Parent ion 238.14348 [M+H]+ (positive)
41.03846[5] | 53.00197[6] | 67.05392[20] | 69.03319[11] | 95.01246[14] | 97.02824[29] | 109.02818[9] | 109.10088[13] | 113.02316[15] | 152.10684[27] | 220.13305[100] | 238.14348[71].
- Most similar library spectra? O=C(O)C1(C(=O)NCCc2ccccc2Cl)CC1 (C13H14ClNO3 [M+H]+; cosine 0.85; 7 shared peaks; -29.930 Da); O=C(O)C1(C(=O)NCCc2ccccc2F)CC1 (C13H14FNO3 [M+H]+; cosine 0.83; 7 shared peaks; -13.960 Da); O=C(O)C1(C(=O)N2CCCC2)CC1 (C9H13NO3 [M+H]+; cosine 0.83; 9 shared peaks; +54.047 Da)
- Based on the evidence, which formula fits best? C13H19NO3
- What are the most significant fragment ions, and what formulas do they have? 220.13305 C13H18NO2+, 152.10684 C9H14NO+, 97.02824 C5H5O2+
- Double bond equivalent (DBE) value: 5
- Deduced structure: O=C(O)C1(C(=O)N2CC3CCCCC3C2)CC1
- Which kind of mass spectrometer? Orbitrap ID-X
- Collision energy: stepped or merged NCE 20/30/60
